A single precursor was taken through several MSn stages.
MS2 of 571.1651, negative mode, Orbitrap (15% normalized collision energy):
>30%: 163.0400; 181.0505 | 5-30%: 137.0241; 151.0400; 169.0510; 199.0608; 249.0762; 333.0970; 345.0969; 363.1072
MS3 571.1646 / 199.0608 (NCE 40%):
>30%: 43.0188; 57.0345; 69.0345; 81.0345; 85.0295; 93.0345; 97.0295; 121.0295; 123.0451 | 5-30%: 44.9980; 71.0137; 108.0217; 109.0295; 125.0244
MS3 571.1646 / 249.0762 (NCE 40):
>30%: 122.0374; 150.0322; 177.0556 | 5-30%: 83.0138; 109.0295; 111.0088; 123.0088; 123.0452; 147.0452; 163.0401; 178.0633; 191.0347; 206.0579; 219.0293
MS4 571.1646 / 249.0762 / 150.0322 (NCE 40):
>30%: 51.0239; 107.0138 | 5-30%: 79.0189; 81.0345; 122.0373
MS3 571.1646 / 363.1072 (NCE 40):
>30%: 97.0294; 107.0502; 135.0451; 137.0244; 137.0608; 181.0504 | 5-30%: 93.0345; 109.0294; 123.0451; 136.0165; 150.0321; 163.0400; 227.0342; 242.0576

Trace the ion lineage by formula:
C25H31O15-, minus C16H20O10 gives C9H11O5-
C25H31O15-, minus C12H18O10 gives C13H13O5-, minus C5H7O2 gives C8H6O3-
C25H31O15-, minus C7H12O7 gives C18H19O8-
ADDUCT: [M+HCOO]-
FORMULA: C24H30O13
NAME: 6-O-Veratroylcatalpol
SMILES: COc1ccc(C(=O)OC2C3C=COC(OC4OC(CO)C(O)C(O)C4O)C3C3(CO)OC23)cc1OC
MAIN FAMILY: Plantaginaceae
